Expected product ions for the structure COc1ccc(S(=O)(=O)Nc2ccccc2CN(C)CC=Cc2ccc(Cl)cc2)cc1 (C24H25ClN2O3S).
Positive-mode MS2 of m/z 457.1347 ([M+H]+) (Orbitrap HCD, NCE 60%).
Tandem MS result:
Peak Mass RelativeIntensity Ion
1 115.0539 56 C9H7+
2 116.0617 75 C9H8+
3 133.0645 7
4 143.0602 5
5 151.0306 100 C9H8Cl+
6 180.0807 22
7 181.0885 8
8 196.0756 4
9 197.0833 4
10 212.1070 6
